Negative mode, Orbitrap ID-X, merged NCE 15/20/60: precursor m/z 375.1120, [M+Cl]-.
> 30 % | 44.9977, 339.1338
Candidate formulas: C19H20N2O4 (+0.9 ppm), C13H26Cl2N4O2 (-2.0 ppm), C16H24ClF3O2 (+2.7 ppm), C17H25O5P (-4.0 ppm), C14H20F4N2O3 (+4.7 ppm); 29 CHNOPSFCl formulas within 5 ppm. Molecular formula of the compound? C19H20N2O4. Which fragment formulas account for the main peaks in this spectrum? 339.1338 C19H19N2O4-. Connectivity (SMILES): CCOc1ccc(C(=O)Nc2ccc3c(c2)CC(=O)N3)cc1OCC.
